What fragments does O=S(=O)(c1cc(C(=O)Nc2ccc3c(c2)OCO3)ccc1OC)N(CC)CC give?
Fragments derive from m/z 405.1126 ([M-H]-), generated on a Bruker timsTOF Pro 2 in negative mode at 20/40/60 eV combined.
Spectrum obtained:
107.037		0.039 "C6H5NO-"
134.025		0.170 "C7H4NO2-"
136.044		0.084 "C4H10NO2S-"
211.064		0.058
212.072		0.098 "C13H10NO2-"
225.043		0.073
226.052		0.059 "C13H8NO3-"
227.063		0.111
239.059		0.057
240.067		0.148 "C14H10NO3-"
254.046		0.056 "C14H8NO4-"
255.055		0.058
268.062		0.139 "C15H10NO4-"
361.087		0.078 "C17H17N2O5S-"
376.113		0.045 "C18H20N2O5S-"
377.119		0.057 "C18H21N2O5S-"
405.113		1.000 "C19H21N2O6S-"
Collision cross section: 200.4
